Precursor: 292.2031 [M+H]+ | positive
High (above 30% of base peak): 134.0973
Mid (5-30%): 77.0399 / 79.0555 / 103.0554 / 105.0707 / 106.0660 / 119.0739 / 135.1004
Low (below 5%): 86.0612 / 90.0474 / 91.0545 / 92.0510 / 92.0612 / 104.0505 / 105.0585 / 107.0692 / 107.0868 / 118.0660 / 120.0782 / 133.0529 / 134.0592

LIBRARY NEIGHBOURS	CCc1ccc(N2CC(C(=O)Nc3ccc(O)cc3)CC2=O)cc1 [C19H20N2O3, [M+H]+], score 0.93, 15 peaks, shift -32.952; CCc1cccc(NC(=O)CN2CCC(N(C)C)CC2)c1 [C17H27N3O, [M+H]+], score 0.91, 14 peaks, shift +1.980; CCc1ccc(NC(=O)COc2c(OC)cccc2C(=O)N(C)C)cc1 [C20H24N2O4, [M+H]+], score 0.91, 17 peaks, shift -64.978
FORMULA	C16H25N3O2
FRAGMENTS	134.0973 C9H12N+, 119.0739 C8H9N+, 106.0660 C7H8N+, 105.0707 C8H9+, 79.0555 C6H7+
NAME	N-ethyl-2-[ethyl({[(3-ethylphenyl)carbamoyl]methyl})amino]acetamide
SMILES	CCNC(=O)CN(CC)CC(=O)Nc1cccc(CC)c1
INSTRUMENT	Bruker timsTOF Pro 2
COLLISION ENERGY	60 eV
